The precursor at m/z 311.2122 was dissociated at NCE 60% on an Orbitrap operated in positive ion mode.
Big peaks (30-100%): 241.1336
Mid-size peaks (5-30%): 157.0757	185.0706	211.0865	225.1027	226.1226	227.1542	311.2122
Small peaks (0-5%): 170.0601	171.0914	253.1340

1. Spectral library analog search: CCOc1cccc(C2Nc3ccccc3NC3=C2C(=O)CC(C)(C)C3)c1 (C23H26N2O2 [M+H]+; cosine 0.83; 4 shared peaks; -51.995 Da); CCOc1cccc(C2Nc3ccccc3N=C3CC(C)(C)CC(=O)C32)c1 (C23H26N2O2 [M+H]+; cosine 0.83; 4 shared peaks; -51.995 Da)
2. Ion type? [M+H]+
3. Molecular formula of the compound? C20H26N2O
4. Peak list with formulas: 241.1336 C15H17N2O+, 227.1542 C15H19N2+, 226.1226 C15H16NO+, 211.0865 C13H11N2O+, 185.0706 C11H9N2O+
5. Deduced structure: CCCCCNc1c2c(nc3ccccc13)CC(C)(C)CC2=O
